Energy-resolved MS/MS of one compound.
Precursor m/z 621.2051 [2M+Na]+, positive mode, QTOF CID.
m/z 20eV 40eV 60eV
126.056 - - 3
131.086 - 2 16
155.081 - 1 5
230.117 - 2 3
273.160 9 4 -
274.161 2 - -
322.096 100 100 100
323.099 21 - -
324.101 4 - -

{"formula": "C16H14FN3O2", "smiles": "O=C(NC1CCN(c2ccccc2F)C1=O)c1ccccn1", "name": "N-[1-(2-fluorophenyl)-2-oxopyrrolidin-3-yl]pyridine-2-carboxamide"}
